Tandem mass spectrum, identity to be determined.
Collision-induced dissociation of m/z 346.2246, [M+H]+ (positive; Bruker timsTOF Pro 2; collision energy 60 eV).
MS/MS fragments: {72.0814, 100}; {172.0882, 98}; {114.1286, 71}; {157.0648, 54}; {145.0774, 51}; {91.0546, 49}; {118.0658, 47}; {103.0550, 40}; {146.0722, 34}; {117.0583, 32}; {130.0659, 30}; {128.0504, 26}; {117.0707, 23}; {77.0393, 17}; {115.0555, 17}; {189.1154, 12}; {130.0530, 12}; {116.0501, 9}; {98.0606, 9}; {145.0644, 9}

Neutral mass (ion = [M+H]+): 346.2246 - 1.0073 = 345.2173 Da.
Taking C18H27N5O2 from the 18 candidates at 10 ppm (+2.5 ppm error, RDBE 8).
Fragments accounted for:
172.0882 C10H10N3+, loss of C8H18N2O2
146.0722 C8H8N3+, loss of C10H20N2O2
118.0658 C8H8N+, loss of C10H20N4O2
114.1286 C7H16N+, loss of C11H12N4O2
103.0550 C8H7+, loss of C10H21N5O2
91.0546 C7H7+, loss of C11H21N5O2; benzyl/tropylium
72.0814 C4H10N+, loss of C14H18N4O2
Suggested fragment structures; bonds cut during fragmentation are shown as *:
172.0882 *C(C)c1cccc(-n2cncn2)c1
146.0722 *c1cccc(-n2cncn2)c1
118.0658 *NC(C)c1cccc(*)c1
114.1286 *N(CC(*)(C)C)C(C)C
Assigned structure c1ccc(C(C)NC(=O)N(CC(C)(C)O)C(C)C)cc1-n1cncn1; molecular formula C18H27N5O2.
